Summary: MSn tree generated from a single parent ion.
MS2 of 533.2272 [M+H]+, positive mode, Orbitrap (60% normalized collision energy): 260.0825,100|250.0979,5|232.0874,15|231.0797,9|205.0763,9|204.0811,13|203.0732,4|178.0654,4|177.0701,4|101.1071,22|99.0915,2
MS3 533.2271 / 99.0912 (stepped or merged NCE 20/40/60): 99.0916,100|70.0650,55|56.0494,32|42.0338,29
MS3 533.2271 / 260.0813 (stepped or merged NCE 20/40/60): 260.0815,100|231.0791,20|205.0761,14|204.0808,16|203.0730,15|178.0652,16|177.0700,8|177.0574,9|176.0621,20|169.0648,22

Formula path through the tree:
C29H28F3N6O+, minus C24H17F3N4O gives C5H11N2+
C29H28F3N6O+, minus C13H18F3N3 gives C16H10N3O+
Formula	C29H27F3N6O
Smiles	Cc1ccc(C(=O)Nc2ccc(CN3CCN(C)CC3)c(C(F)(F)F)c2)cc1C#Cc1cnc2[nH]ncc2c1
